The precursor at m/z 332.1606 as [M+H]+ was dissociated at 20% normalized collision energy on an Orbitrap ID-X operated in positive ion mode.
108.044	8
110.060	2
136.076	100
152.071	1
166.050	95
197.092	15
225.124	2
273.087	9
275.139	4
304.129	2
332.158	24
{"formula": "C17H21N3O4", "fragments": "273.087 C14H13N2O4+, 197.092 C9H13N2O3+, 166.050 C8H8NO3+, 136.076 C8H10NO+, 108.044 C6H6NO+", "smiles": "C(c1cccnc1OCC)N(C)C(=O)c1ccc(OC)nc1OC"}
